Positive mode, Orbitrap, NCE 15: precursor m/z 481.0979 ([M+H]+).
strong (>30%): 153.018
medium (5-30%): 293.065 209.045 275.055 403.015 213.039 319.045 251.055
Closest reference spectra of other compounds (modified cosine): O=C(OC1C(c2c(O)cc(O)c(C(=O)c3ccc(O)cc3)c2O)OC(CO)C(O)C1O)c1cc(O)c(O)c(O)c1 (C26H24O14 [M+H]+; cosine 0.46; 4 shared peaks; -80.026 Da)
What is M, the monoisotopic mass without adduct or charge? 480.0904
Formula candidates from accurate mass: C21H20O13 (+0.5 ppm), C23H14F6N2O3 (-0.5 ppm), C14H23ClF2N4O8S (+2.7 ppm), C18H12N10O7 (+3.3 ppm), C17H19ClF6N2O5 (+4.1 ppm); 242 CHNOPSFCl formulas within 5 ppm
Empirical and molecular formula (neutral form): C21H20O13
Assigned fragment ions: 293.065 C14H13O7+, 275.055 C14H11O6+, 213.039 C9H9O6+, 209.045 C10H9O5+, 153.018 C7H5O4+
How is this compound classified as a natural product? Shikimates and Phenylpropanoids / Coumarins / Isocoumarins
SMILES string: COc1c(O)cc2c(c1O)C1OC(COC(=O)c3cc(O)c(O)c(O)c3)C(O)C(O)C1OC2=O
Substance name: 11-o-Galloylbergenin
Natural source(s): Peltophorum africanum, Mallotus japonicus, among others
